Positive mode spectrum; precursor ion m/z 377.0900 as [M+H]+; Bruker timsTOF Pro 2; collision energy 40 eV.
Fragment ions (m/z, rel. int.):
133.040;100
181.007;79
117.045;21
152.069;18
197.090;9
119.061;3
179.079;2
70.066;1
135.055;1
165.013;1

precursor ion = C14H16F3N4O3S+
fragments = 197.090 C7H12F3N2O+, 152.069 C6H9F3N+, 117.045 C7H5N2+
formula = C14H15F3N4O3S
smiles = O=C1C(NS(=O)(=O)c2c[nH]c3ncccc23)CCCN1CC(F)(F)F
